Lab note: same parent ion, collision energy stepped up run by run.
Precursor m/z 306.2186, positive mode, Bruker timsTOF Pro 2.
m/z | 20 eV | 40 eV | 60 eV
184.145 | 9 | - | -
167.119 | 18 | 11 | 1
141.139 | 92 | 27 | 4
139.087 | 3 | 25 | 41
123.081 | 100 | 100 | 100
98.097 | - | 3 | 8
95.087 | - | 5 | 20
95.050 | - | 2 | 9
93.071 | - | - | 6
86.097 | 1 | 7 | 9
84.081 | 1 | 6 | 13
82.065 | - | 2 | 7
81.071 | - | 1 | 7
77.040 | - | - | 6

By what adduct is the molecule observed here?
[M+H]+
What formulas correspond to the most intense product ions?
167.119 C9H15N2O+, 141.139 C8H17N2+, 139.087 C7H11N2O+, 123.081 C8H11O+, 95.087 C7H11+, 84.081 C5H10N+
What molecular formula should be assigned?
C17H27N3O2
Connectivity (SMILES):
Cc1oc(C)cc1C(C)NC(=O)N1CCCN(C2CC2)CC1
